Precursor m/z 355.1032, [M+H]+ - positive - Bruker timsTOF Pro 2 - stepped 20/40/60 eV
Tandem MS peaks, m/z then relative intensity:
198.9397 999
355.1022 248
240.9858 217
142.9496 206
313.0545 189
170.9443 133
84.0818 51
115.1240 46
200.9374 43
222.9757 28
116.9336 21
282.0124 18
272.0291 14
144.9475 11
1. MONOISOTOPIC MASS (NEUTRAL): 354.0943
2. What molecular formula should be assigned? C16H23BrN2O2
3. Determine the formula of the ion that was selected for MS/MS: C16H24BrN2O2+
4. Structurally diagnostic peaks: 84.0818 = tetrahydropyridinium (piperidine type)
5. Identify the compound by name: 1-[4-bromo-2-(propan-2-yloxy)benzoyl]-N-methylpiperidin-4-amine
6. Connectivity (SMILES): CNC1CCN(C(=O)c2ccc(Br)cc2OC(C)C)CC1
